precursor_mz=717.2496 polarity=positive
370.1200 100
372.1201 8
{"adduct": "[2M+Na]+", "neutral_mass": "347.1304", "formula": "C17H21N3O3S", "instrument": "Bruker timsTOF Pro 2", "collision_energy": "40 eV", "ccs": "244.8"}
